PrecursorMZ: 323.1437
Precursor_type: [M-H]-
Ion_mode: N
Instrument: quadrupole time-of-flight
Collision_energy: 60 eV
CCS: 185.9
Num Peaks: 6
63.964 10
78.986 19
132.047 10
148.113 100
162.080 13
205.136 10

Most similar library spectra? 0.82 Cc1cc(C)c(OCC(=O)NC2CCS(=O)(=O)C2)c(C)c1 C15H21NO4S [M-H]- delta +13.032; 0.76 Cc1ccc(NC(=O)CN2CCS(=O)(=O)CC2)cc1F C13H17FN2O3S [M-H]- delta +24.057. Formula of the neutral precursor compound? C16H24N2O3S. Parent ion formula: C16H23N2O3S-. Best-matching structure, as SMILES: CCCCc1ccc(NC(=O)CN2CCS(=O)(=O)CC2)cc1.
